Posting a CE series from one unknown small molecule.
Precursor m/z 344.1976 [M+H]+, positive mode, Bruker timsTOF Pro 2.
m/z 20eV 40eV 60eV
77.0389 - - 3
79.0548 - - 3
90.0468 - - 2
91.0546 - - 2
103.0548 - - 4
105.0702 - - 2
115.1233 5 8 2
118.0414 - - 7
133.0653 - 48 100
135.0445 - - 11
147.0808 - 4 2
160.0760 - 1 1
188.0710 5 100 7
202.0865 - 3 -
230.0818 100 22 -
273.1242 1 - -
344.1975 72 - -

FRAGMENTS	230.0818 C13H12NO3+, 188.0710 C11H10NO2+
FORMULA	C19H25N3O3
SMILES	CCN1CCN(C(=O)CCc2ncc(-c3ccc(OC)cc3)o2)CC1
